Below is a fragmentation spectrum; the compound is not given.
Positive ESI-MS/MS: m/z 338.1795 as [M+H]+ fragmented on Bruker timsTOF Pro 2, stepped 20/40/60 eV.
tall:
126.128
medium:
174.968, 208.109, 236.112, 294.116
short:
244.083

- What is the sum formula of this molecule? C16H21F2N5O
- Functional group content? secondary amine, benzene ring
- Structure, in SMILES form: CC(NCc1nnnn1-c1ccc(OC(F)F)cc1)C1CCCC1
